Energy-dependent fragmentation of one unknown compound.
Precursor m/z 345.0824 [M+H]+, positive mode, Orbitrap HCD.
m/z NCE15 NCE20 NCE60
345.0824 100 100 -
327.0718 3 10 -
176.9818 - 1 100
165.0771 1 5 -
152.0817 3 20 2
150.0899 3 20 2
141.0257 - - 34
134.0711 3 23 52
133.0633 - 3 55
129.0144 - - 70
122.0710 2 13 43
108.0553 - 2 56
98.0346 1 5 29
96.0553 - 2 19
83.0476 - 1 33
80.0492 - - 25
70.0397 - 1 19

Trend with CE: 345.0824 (C13H15F2N4O3S+) dominant early, 176.9818 (C6H3F2O2S+) dominant late.
Note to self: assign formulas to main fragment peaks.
327.0718 C13H13F2N4O2S+; 176.9818 C6H3F2O2S+; 152.0817 C7H10N3O+; 150.0899 C7H10N4+; 134.0711 C7H8N3+; 133.0633 C7H7N3+; 122.0710 C6H8N3+; 108.0553 C5H6N3+
Empirical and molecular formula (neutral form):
C13H14F2N4O3S
Any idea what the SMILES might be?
O=S(=O)(NCC1CCC(c2ncn[nH]2)O1)c1ccc(F)cc1F
